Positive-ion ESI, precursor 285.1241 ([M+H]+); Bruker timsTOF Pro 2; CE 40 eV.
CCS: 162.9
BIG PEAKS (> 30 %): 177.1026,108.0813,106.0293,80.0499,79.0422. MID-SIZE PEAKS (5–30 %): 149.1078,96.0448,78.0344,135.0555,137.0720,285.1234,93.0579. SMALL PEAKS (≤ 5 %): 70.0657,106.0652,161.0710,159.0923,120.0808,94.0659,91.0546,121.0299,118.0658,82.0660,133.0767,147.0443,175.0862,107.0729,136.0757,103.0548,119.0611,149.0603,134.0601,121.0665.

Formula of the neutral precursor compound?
C16H16N2O3
Structural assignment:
n1ccc(C(=O)N(C)CC2COc3ccccc3O2)cc1
Identified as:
N-[(2,3-dihydro-1,4-benzodioxin-2-yl)methyl]-N-methylpyridine-4-carboxamide
